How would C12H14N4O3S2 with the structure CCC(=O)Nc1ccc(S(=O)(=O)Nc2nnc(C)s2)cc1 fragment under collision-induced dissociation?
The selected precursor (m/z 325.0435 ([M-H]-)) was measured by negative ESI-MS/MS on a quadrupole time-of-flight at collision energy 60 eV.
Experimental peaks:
Intense [30-100%]: 131.0495 [C9H7O-], 147.0692
Moderate [5-30%]: 91.0430 [C6H5N-], 92.0506 [C6H6N-], 103.9679, 118.0292 [C7H4NO-], 163.0628, 195.0103, 252.0444
Faint [0-5%]: 134.0229, 158.0357, 188.0825
